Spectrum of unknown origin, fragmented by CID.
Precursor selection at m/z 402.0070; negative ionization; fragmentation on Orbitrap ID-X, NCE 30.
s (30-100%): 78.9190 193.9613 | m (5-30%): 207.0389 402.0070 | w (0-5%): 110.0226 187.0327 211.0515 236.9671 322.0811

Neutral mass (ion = [M-H]-): 402.0070 + 1.0073 = 403.0143 Da.
Allowing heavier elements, C15H13BrF3N3O2 fits at -0.1 ppm (RDBE 9).
Diagnostic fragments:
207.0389 C7H6F3N2O2-, loss of C8H6BrN
193.9613 C8H5BrN-, loss of C7H7F3N2O2
187.0327 C7H5F2N2O2-, loss of C8H7BrFN
78.9190 Br-, loss of C15H12F3N3O2; bromide
Likely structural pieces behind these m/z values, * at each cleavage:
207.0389 *C(=O)NC1CCN(CC(F)(F)F)C1=O
193.9613 *c1[nH]c2ccccc2c1Br
Correct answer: O=C(NC1CCN(CC(F)(F)F)C1=O)c1[nH]c2ccccc2c1Br with formula C15H13BrF3N3O2
